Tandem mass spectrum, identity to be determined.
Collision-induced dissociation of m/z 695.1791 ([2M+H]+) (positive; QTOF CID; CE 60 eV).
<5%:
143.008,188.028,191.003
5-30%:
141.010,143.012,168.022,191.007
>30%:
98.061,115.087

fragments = 191.007 C8H6ClF2O+, 141.010 C7H6ClO+, 115.087 C5H11N2O+, 98.061 C5H8NO+
formula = C14H16ClF2N3O3
rdbe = 7
groups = lactam; urea; benzene ring; aryl chloride
smiles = CN1CC(NC(=O)NCc2cc(Cl)ccc2OC(F)F)CC1=O
name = 1-{[5-chloro-2-(difluoromethoxy)phenyl]methyl}-3-[(3S)-1-methyl-5-oxopyrrolidin-3-yl]urea
